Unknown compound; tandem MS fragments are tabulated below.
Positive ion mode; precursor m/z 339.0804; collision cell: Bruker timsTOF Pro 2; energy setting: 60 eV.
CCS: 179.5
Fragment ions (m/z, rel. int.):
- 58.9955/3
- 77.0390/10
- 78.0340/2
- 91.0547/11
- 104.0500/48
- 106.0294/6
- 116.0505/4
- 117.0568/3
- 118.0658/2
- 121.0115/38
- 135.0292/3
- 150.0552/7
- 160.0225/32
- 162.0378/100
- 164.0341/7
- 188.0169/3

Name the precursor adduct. [M+H]+. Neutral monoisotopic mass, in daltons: 338.0725. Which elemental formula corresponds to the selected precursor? C18H15N2O3S+. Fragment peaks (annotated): 162.0378 C9H8NS+; 160.0225 C9H6NS+; 104.0500 C7H6N+; 91.0547 C7H7+; 77.0390 C6H5+. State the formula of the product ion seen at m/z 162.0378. C9H8NS+. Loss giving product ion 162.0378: C9H7NO3. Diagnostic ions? 77.0390 = phenyl. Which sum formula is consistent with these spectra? C18H14N2O3S. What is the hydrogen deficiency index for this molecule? 13. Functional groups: amide; benzene ring; thiazole. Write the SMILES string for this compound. n1cc(C(=O)Nc2ccc3c(c2)OCCO3)sc1-c1ccccc1.
